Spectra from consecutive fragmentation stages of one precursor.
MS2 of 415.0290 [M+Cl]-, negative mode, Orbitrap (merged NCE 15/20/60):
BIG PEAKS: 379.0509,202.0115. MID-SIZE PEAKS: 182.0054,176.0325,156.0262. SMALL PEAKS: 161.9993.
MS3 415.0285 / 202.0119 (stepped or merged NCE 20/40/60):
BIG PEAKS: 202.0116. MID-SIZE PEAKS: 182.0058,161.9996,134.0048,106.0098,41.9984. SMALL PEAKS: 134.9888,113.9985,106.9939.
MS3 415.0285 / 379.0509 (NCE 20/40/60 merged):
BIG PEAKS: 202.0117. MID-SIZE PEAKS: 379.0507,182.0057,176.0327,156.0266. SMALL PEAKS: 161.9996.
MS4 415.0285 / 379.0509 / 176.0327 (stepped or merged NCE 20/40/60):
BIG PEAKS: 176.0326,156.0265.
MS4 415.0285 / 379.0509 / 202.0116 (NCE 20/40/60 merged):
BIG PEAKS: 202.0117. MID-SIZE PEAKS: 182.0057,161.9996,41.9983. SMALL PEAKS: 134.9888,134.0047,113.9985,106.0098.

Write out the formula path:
C15H10ClF6N2O3-, minus C7H7ClF3NO gives C8H3F3NO2-
C15H10ClF6N2O3-, minus ClH gives C15H9F6N2O3-, minus C8H4F3NO2 gives C7H5F3NO-
C15H10ClF6N2O3-, minus ClH gives C15H9F6N2O3-, minus C7H6F3NO gives C8H3F3NO2-
Question: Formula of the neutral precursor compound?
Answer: C15H10F6N2O3
Question: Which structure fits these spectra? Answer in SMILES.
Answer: c1(C(F)(F)F)ccc(O)c(NC(=O)Nc2cc(C(F)(F)F)ccc2O)c1
